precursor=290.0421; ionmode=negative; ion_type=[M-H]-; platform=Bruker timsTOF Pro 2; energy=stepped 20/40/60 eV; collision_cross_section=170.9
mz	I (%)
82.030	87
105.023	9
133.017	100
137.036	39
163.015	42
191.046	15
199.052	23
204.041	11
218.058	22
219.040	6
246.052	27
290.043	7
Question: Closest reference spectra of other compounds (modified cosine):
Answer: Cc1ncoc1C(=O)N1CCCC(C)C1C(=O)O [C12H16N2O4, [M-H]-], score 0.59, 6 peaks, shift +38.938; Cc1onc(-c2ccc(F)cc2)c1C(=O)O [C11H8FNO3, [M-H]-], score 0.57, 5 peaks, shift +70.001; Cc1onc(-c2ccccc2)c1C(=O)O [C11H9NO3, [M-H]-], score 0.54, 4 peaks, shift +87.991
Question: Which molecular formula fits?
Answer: C12H9N3O6
Question: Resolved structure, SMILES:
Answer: Cc1cc(C(=O)Nc2cc(C(=O)O)cc([N+](=O)[O-])c2)no1
